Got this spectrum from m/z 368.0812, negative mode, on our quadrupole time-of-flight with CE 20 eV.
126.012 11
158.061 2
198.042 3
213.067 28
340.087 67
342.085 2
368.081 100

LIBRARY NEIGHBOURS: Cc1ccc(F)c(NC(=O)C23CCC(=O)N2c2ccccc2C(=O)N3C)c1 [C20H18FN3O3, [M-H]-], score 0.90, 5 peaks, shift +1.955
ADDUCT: [M-H]-
CANDIDATE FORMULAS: C19H16ClN3O3 (+1.2 ppm), C13H24Cl2F3NOS (-6.2 ppm), C14H14ClF2N7O (-8.6 ppm); 130 CHNOPSFCl formulas within 10 ppm
FORMULA: C19H16ClN3O3
PRECURSOR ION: C19H15ClN3O3-
RDBE: 13
SMILES: CN1C(=O)c2ccccc2N2C(=O)CCC12C(=O)Nc1ccc(Cl)cc1
